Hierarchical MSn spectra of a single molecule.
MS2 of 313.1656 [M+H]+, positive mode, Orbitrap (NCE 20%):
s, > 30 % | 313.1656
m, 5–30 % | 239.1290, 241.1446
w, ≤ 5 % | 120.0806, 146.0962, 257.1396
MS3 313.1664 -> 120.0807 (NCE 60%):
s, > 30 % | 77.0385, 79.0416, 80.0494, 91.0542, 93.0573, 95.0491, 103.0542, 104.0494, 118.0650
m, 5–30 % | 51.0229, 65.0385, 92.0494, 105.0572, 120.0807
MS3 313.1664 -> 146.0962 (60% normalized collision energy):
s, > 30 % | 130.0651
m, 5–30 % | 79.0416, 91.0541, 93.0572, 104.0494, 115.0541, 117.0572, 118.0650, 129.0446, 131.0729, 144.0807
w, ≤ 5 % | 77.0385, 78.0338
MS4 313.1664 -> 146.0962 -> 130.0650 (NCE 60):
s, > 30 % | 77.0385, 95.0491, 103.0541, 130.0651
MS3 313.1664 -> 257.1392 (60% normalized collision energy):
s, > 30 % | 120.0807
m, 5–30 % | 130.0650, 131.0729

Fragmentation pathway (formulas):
C17H21N4O2+ -(C9H11N3O2)-> C8H10N+
C17H21N4O2+ -(C7H9N3O2)-> C10H12N+ -(CH4)-> C9H8N+
C17H21N4O2+ -(C3H4O)-> C14H17N4O+
- Top-ranked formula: C17H20N4O2
- Please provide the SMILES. CCOC(=O)c1nccc(N2CCCC(c3ccncc3)C2)n1
